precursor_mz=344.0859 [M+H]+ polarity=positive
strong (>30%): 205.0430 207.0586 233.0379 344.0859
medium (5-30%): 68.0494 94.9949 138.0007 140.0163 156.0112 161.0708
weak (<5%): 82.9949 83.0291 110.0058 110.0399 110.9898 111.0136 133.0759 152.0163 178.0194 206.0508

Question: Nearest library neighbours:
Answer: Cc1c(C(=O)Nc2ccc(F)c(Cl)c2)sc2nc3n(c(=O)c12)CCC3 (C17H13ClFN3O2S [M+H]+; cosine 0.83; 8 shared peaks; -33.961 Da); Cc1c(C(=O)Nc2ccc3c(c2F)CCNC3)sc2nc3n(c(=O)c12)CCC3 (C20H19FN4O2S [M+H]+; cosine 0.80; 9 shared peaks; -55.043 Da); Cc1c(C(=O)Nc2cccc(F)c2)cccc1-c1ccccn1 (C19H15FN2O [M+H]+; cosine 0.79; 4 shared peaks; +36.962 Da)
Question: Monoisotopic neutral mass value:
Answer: 343.0791
Question: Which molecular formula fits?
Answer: C17H14FN3O2S
Question: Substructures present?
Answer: amide, benzene ring, thiophene, pyrimidine, aryl fluoride
Question: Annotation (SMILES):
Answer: O=C(Nc1ccc(F)cc1)c1sc2nc3n(c(=O)c2c1C)CCC3
Question: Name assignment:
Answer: N-(4-fluorophenyl)-3-methyl-4-oxo-4,6,7,8-tetrahydropyrrolo[1,2-a]thieno[2,3-d]pyrimidine-2-carboxamide
Question: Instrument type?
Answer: Orbitrap ID-X, MSn scans merged into one pseudo-MS2
Question: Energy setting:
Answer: stepped or merged NCE 20/40/45/60
